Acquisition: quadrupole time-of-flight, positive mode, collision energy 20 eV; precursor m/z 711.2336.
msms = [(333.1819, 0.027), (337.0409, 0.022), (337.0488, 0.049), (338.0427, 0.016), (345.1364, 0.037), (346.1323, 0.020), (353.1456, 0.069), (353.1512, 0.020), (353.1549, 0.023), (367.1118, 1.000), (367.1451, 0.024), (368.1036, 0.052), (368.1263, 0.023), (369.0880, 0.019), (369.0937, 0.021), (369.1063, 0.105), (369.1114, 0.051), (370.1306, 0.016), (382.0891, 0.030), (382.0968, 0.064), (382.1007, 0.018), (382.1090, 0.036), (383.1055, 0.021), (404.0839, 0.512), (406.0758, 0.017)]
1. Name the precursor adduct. [2M+Na]+
2. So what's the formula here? C15H24N2O3S2
